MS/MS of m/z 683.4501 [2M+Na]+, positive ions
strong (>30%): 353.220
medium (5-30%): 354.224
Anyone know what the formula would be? C20H30N2O2. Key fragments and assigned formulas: 353.220 C20H30N2NaO2+. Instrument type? Bruker timsTOF Pro 2. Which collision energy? 20 eV. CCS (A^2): 253.1.
